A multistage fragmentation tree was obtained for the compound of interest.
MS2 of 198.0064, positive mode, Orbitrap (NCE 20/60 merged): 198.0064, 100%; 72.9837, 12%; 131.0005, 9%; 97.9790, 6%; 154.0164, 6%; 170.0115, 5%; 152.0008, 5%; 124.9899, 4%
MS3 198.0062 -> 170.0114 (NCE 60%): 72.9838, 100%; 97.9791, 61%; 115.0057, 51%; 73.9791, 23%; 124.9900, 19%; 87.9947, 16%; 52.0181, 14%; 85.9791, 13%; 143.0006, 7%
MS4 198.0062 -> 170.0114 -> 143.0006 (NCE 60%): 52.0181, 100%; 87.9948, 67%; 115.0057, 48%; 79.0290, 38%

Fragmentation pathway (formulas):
C7H5ClN3O2+ -(CO)-> C6H5ClN3O+ -(CHN)-> C5H4ClN2O+
adduct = [M+H]+
formula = C7H4ClN3O2
smiles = O=C(O)c1cn2cc(Cl)cnc2n1
